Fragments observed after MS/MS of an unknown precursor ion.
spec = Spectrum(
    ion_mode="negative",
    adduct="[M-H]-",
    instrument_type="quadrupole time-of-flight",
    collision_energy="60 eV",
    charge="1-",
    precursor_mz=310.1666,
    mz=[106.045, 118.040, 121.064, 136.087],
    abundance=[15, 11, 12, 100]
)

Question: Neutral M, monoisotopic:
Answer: 311.1746
Question: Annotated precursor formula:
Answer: C17H20N5O-
Question: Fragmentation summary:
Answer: 136.087 C7H10N3-; 118.040 C6H4N3-
Question: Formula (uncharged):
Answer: C17H21N5O
Question: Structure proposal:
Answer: CCc1nc(C)cc(NC2CC(=O)N(C)C2c2cccnc2)n1
